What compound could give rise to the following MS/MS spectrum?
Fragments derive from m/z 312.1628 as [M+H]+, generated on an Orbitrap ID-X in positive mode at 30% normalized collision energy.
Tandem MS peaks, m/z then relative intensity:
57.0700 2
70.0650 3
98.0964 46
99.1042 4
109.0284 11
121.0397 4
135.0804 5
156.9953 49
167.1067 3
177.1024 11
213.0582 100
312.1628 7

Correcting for [M+H]+, the parent compound comes out at 312.1628 - 1.0073 = 311.1555 Da.
Tolerance 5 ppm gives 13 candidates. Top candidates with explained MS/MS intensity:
C16H25NO3S 0.0 ppm, 94%
C14H27F2NS2 +0.7 ppm, 86%
C14H19F2N5O -0.8 ppm, 74%
Checked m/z 135.0804 again - fits C9H11O+ under C16H25NO3S, nothing fits under C14H27F2NS2.
Fragment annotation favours C16H25NO3S, with a 0.0 ppm error and RDBE of 5.
Fragment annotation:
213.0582 C10H13O3S+, loss of C6H13N
156.9953 C6H5O3S+, loss of C10H21N
135.0804 C9H11O+, loss of C7H15NO2S
99.1042 C6H13N+, loss of C10H13O3S
98.0964 C6H12N+, loss of C10H14O3S
70.0650 C4H8N+, loss of C12H18O3S
Top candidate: 1-((4-butoxyphenyl)sulfonyl)azepane, C16H25NO3S, SMILES O=S(=O)(c1ccc(OCCCC)cc1)N1CCCCCC1
